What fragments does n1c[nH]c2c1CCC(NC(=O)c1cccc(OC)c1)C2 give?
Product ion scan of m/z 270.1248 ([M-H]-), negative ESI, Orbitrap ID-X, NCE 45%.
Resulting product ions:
30-100%: m/z 41.998, 81.045, 150.055
5-30%: m/z 176.071
0-5%: m/z 107.050, 119.062, 149.061, 160.040, 270.125
